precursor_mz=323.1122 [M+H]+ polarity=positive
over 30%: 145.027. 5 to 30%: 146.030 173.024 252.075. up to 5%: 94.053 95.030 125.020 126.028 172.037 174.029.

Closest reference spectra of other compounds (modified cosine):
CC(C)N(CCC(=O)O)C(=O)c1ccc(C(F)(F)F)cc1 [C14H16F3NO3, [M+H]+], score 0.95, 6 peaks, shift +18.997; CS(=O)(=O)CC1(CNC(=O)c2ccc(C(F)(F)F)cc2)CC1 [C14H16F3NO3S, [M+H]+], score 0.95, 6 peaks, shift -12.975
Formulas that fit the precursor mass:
C12H14F4N4O2 (-1.1 ppm), C15H13F3N4O (+2.4 ppm), C14H24Cl2N2S (+3.7 ppm); 63 CHNOPSFCl formulas within 10 ppm
Empirical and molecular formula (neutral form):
C15H13F3N4O
Which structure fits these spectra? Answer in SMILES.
Cc1cc(NC(=O)c2cccc(C(F)(F)F)c2)nn1CCC#N
Which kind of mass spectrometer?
Bruker timsTOF Pro 2
Collision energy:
60 eV
CCS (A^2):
178.2
